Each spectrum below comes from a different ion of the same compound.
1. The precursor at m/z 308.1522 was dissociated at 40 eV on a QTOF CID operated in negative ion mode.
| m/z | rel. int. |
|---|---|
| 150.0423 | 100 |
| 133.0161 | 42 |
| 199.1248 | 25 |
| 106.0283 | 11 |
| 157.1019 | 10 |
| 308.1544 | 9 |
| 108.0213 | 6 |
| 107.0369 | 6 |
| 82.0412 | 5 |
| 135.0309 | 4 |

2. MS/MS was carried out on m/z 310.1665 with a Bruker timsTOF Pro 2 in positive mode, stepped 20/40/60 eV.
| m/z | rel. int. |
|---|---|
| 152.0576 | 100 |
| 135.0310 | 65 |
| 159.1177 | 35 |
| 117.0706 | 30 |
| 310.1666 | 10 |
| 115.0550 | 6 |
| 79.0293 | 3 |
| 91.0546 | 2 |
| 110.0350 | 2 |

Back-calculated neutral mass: 309.1595 from 308.1522 as [M-H]-, 309.1592 from 310.1665 as [M+H]+.
Formula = C17H19N5O
Fragments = from the [M+H]+ precursor, 159.1177 C12H15+; 152.0576 C5H6N5O+; 135.0310 C5H3N4O+; 117.0706 C9H9+; 115.0550 C9H7+
Name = 6-{[6-(propan-2-yl)-2,3-dihydro-1H-inden-1-yl]amino}-1H,4H,7H-pyrazolo[3,4-d]pyrimidin-4-one
Smiles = CC(C)c1ccc2c(c1)C(Nc1nc(=O)c3cn[nH]c3[nH]1)CC2
